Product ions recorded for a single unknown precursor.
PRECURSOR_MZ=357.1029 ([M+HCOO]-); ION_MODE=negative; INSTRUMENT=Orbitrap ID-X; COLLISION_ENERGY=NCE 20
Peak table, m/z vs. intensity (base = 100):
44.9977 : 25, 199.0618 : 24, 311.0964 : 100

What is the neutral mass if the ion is [M+HCOO]-? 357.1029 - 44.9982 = 312.1047 Da.
Formula: C16H16N4OS, +0.7 ppm, RDBE 11 (one of 24 candidates at 5 ppm).
Can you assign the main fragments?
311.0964 C16H15N4OS-, loss of formic acid from the adduct (CH2O2)
199.0618 C10H7N4O-, loss of C7H10O2S
Interpreted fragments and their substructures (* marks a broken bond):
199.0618 *C(=O)NCc1ccc(-n2ccnc2)nc1
Conclusion: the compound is Cc1cc(C(=O)NCc2ccc(-n3ccnc3)nc2)sc1C, formula C16H16N4OS.
Some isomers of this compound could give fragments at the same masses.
